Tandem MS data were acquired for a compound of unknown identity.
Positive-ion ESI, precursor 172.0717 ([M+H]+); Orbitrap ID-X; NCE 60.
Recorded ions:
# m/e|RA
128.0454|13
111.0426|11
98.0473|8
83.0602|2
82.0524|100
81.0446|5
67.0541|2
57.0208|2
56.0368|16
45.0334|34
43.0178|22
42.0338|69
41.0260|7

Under [M+H]+, neutral M equals 172.0717 - 1.0073 = 171.0644 Da.
5 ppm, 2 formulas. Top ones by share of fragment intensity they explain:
C6H9N3O3 +0.2 ppm, 100%
C4H11F2N3S +1.5 ppm, 32%
The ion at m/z 45.0334 discriminates the candidates: C6H9N3O3 gives C2H5O+, while C4H11F2N3S offers no subformula.
Note: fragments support C6H9N3O3 best. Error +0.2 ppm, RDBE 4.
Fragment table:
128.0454 C4H6N3O2+, loss of C2H4O
111.0426 C4H5N3O+, loss of C2H5O2
82.0524 C4H6N2+, loss of C2H4NO3
45.0334 C2H5O+, loss of C4H5N3O2
43.0178 C2H3O+, loss of C4H7N3O2
What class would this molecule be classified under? Imidazoles
Our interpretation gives metronidazole (C6H9N3O3): Cc1ncc([N+](=O)[O-])n1CCO
